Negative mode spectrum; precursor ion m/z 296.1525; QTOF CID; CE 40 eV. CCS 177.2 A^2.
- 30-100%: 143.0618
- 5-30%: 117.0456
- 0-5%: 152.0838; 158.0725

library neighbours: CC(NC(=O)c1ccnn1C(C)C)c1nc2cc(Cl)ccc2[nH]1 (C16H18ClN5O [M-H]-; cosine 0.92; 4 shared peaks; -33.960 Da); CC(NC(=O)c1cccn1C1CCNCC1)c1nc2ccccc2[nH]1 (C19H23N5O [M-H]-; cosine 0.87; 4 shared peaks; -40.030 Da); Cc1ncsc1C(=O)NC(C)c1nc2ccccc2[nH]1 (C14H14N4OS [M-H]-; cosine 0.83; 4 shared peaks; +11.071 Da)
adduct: [M-H]-
formula: C16H19N5O
fragments: 143.0618 C9H7N2-; 117.0456 C7H5N2-
groups: amide, benzene ring, imidazole, pyrazole
smiles: CC(NC(=O)c1ccnn1C(C)C)c1nc2ccccc2[nH]1
